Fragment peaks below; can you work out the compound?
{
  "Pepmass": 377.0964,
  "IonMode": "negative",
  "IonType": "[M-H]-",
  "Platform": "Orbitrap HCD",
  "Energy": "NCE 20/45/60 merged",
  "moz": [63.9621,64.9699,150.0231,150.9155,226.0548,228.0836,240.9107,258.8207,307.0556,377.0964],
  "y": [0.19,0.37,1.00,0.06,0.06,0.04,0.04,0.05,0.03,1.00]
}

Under [M-H]-, neutral M equals 377.0964 + 1.0073 = 378.1037 Da.
Accurate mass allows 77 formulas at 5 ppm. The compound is C18H19FN2O4S (-3.4 ppm, 10 rings plus double bonds).
Key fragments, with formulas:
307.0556 C14H12FN2O3S-, loss of C4H6O
228.0836 C14H11FNO-, loss of C4H7NO3S
226.0548 C10H12NO3S-, loss of C8H6FNO
150.0231 C4H8NO3S-, loss of C14H10FNO
64.9699 HO2S-, loss of C18H17FN2O2
63.9621 O2S-, loss of C18H18FN2O2
Output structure Cc1cc(NC(=O)c2cccc(S(=O)(=O)NC3CCOC3)c2)ccc1F, formula C18H19FN2O4S.
